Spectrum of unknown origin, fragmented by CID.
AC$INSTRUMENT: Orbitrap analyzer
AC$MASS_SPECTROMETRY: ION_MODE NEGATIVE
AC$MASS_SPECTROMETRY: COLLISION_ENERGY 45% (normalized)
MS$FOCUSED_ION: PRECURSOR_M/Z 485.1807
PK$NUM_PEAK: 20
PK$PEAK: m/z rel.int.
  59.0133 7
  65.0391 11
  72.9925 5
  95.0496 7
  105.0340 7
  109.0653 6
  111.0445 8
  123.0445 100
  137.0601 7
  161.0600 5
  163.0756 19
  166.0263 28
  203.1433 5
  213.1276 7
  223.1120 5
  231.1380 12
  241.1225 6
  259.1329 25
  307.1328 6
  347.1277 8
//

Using [M-H]-, the arithmetic 485.1807 + 1.0073 gives 486.1880 Da for M.
Mass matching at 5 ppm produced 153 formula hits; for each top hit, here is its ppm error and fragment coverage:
C27H31FO5S +0.7 ppm, 100%
C19H27FN6O8 +1.1 ppm, 100%
C26H30O9 -2.1 ppm, 100%
Coverage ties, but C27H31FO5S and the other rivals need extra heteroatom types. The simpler C26H30O9 is right (-2.1 ppm; RDBE 12).
Diagnostic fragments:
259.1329 C16H19O3-, loss of C10H10O6
231.1380 C15H19O2-, loss of C11H10O7
166.0263 C8H6O4-, loss of C18H23O5
163.0756 C10H11O2-, loss of C16H18O7
123.0445 C7H7O2-, loss of C19H22O7
The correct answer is Rutaevin, C26H30O9, SMILES O1C(=O)C2OC23C(C)(CCC2C45COC(=O)CC4OC(C)(C)C5C(=O)C(O)C23C)C1c1ccoc1.
Stereoisomers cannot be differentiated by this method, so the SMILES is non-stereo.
